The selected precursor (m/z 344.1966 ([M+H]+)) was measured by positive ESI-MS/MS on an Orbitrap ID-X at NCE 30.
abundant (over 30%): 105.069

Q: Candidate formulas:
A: C9H23F2N9O3 (+0.4 ppm), C19H25N3O3 (-0.8 ppm), C14H26ClN7O (+1.7 ppm), C14H28F3N3OS (-3.5 ppm); 18 CHNOPSFCl formulas within 5 ppm
Q: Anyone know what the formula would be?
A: C19H25N3O3
Q: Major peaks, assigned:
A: 105.069 C8H9+
Q: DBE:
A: 9
Q: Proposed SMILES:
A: O=C1NC2(CCCCC2C)C(=O)N1CC(=O)NCc1ccc(C)cc1
